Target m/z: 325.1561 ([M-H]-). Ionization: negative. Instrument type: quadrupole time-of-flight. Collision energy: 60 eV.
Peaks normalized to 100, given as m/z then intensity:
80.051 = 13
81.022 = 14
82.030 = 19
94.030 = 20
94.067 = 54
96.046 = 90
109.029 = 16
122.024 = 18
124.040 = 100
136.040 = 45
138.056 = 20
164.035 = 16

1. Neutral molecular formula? C19H22N2O3
2. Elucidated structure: Cc1cc(O)cc(=O)n1CC(=O)NC1(C)CCCc2ccccc21
